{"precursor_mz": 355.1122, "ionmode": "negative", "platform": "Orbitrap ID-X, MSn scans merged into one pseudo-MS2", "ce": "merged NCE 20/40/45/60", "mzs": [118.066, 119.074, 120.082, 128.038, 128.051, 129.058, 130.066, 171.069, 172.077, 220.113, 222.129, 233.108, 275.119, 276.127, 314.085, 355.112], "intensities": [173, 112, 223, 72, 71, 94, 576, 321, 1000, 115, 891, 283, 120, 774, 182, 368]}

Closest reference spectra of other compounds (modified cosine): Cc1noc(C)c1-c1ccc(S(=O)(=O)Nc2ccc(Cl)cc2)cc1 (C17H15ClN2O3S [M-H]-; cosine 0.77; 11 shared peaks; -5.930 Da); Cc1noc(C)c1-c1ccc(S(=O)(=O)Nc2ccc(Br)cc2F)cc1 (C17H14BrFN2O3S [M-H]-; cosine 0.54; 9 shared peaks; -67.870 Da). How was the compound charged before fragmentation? [M-H]-. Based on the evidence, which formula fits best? C19H20N2O3S. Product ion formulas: 172.077 C11H10NO-, 171.069 C11H9NO-, 130.066 C9H8N-. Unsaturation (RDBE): 11. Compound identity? 4-(3,5-DIMETHYL-1,2-OXAZOL-4-YL)-N-(3,5-DIMETHYLPHENYL)BENZENE-1-SULFONAMIDE. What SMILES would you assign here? Cc1cc(C)cc(NS(=O)(=O)c2ccc(-c3c(C)noc3C)cc2)c1.
